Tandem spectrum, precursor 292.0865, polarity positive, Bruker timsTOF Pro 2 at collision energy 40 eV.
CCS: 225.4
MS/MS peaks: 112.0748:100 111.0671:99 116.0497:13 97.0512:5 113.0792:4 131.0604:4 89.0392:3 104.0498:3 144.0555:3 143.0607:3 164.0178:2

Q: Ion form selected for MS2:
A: [M+H]+
Q: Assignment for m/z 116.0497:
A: C8H6N+
Q: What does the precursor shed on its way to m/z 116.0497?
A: C4H8N4O2S
Q: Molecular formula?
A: C12H13N5O2S
Q: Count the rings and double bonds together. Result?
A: 9
Q: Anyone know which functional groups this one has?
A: aniline nitrogen; nitrile; sulfonamide; benzene ring
Q: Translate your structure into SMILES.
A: C(C)c1n[nH]c(NS(=O)(=O)c2cccc(CC#N)c2)n1
